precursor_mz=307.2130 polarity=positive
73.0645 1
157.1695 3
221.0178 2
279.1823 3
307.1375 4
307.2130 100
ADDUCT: [M+H]+
NEUTRAL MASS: 306.2056
FORMULA: C16H26N4O2
SMILES: COCCn1c(C2CCC2)nnc1N1CCOC2(CCC2)C1
INSTRUMENT: Orbitrap ID-X
COLLISION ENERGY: 20% (normalized)
